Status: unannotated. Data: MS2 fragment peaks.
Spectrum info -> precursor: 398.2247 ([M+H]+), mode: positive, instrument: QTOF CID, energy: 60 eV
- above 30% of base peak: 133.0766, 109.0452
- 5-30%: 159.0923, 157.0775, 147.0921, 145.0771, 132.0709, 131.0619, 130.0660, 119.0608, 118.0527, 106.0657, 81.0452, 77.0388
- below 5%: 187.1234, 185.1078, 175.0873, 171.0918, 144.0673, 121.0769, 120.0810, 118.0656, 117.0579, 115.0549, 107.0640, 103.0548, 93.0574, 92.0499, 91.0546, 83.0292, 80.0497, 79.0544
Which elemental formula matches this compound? C23H28FN3O2. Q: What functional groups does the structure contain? amide, alcohol, benzene ring, pyrazole, aryl fluoride. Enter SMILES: O=C(C1C2CCC1(c1ccnn1C1CCC1)C2)N(CCO)Cc1cccc(F)c1.
